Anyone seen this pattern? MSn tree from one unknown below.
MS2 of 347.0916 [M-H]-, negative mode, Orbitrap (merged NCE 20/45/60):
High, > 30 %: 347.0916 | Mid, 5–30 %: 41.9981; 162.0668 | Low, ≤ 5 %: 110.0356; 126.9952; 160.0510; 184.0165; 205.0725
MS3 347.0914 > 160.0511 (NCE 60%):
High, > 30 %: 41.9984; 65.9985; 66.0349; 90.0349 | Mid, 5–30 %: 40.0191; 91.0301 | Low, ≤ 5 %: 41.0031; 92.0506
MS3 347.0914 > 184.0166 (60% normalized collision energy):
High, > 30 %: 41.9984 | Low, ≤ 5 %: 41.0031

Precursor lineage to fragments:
C16H16ClN4O3- -(C8H10ClNO2)-> C8H6N3O-
C16H16ClN4O3- -(C8H9N3O)-> C8H7ClNO2-
formula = C16H17ClN4O3
smiles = COc1cc(C(=O)NC2CCN(c3cc(=O)[nH]cn3)C2)ccc1Cl
